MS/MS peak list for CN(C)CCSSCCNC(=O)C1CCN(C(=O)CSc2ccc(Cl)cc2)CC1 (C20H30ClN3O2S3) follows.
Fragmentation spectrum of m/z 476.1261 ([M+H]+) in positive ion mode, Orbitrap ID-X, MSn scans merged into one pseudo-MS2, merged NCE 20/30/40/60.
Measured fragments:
```text
42.0339   11%,
44.0495   11%,
56.0495   3%,
58.0651   100%,
61.0107   8%,
84.0807   5%,
104.0527   85%,
112.0756   19%,
155.1180   2%,
371.0656   2%,
476.1262   10%
```
